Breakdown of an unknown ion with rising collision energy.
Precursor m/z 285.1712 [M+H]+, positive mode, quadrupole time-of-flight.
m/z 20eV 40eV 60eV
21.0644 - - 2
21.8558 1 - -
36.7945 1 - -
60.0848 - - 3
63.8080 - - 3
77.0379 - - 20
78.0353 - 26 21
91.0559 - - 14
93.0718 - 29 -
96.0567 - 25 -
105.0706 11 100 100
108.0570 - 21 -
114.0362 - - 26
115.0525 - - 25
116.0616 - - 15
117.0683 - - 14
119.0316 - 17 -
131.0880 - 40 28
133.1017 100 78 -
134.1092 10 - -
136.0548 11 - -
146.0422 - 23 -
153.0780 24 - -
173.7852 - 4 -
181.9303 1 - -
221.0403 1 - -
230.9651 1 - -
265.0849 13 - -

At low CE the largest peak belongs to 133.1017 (C10H13+); by high CE, 105.0706 (C8H9+) is largest.
FORMULA: C16H20N4O
SMILES: Cc1cccc(C)c1C(C)NCC(=O)Nc1cccnn1
NAME: 2-{[1-(2,6-dimethylphenyl)ethyl]amino}-N-(pyridazin-3-yl)acetamide
